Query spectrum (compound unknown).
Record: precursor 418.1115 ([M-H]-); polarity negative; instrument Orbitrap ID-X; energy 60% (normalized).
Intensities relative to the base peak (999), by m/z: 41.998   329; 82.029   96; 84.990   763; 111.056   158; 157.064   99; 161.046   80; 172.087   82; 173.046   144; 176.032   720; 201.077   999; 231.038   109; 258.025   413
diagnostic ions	41.998 = cyanate
formula	C19H16F3N5O3
rdbe	13
groups	amide, benzene ring, pyridine, trifluoromethyl
smiles	O=C(Cn1nc(-c2cccnc2)n(C2CC2)c1=O)Nc1ccc(OC(F)(F)F)cc1
